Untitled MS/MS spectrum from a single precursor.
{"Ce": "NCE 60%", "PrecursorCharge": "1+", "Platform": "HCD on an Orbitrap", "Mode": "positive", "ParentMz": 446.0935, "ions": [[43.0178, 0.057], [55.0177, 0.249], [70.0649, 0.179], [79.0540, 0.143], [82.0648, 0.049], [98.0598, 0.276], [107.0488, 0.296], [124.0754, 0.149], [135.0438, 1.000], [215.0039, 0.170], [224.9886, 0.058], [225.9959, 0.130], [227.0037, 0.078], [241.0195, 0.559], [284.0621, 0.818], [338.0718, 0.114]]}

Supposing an [M+H]+ ion, M works out to 446.0935 - 1.0073 = 445.0862 Da.
154 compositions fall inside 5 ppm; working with C21H20ClN3O4S (-0.2 ppm; RDBE 13).
Reading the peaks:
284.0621 C12H15ClN3OS+, loss of C9H6O3
241.0195 C10H10ClN2OS+, loss of C11H11NO3
215.0039 C8H8ClN2OS+, loss of C13H13NO3
135.0438 C8H7O2+, loss of C13H14ClN3O2S
124.0754 C7H10NO+, loss of C14H11ClN2O3S
107.0488 C7H7O+, loss of C14H14ClN3O3S
98.0598 C5H8NO+, loss of C16H13ClN2O3S
70.0649 C4H8N+, loss of C17H13ClN2O4S
55.0177 C3H3O+, loss of C18H18ClN3O3S
These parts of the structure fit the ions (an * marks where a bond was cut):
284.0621 *N1CCN(c2nc3c(OC)ccc(Cl)c3s2)CC1
215.0039 *N(*)c1nc2c(OC)ccc(Cl)c2s1
135.0438 *C1COc2ccccc2O1
107.0488 *COc1ccccc1*
Record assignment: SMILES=COc1ccc(Cl)c2sc(N3CCN(C(=O)C4COc5ccccc5O4)CC3)nc12; formula=C21H20ClN3O4S
